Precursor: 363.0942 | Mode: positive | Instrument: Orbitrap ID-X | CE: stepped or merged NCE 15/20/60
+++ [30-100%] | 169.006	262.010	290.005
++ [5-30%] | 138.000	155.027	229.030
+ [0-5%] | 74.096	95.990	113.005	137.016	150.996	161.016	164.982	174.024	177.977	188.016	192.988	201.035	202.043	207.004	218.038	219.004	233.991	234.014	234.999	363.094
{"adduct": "[M+H]+", "formula": "C16H18N4O2S2", "smiles": "O=c1c2nc(C)sc2c(-c2cccs2)nn1CC(=O)N(CC)CC"}
